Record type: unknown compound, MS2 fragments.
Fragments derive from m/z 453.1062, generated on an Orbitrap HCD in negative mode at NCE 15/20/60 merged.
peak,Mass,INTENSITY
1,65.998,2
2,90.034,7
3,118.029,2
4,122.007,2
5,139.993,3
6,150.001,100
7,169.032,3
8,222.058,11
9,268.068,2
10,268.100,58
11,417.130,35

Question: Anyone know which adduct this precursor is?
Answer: [M+Cl]-
Question: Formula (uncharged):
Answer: C21H26N2O3S2
Question: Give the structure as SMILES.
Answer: CCOC(=O)c1c(NC(=S)NCc2ccccc2)sc2c1CC(C)(CC)OC2
